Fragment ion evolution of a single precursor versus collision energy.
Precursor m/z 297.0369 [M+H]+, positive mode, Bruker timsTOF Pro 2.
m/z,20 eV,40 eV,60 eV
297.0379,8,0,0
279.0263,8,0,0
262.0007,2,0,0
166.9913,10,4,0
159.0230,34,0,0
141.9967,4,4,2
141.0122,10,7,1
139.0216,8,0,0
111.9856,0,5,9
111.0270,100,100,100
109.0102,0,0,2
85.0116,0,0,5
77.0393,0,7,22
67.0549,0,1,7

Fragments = 166.9913 C6H3N2O2S+; 159.0230 C5H7N2O2S+; 111.0270 C6H7S+
Formula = C12H12N2O3S2
Smiles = CC(C(=O)NCc1nc(C(=O)O)cs1)c1cccs1
